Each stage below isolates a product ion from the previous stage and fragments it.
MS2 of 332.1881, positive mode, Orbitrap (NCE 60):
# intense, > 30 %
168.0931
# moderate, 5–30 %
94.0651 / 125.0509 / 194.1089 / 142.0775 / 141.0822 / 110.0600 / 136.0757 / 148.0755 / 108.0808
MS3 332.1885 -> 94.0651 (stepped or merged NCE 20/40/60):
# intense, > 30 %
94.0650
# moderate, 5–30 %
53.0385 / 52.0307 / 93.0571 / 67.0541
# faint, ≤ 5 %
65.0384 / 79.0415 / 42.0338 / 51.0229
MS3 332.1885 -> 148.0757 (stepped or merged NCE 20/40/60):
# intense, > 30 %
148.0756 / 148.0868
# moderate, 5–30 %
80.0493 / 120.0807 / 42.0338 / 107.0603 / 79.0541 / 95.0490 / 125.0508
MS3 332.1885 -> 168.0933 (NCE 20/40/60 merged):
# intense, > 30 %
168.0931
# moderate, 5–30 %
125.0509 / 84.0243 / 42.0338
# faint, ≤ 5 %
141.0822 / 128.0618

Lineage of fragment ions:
C17H23FN5O+ -(C11H15FN4O)-> C6H8N+
C17H23FN5O+ -(C8H13FN4)-> C9H10NO+
C17H23FN5O+ -(C9H12N2O)-> C8H11FN3+
{"adduct": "[M+H]+", "formula": "C17H22FN5O", "smiles": "Cc1nc(C)c(F)c(N2CCN(Cc3ccn(C)c(=O)c3)CC2)n1"}
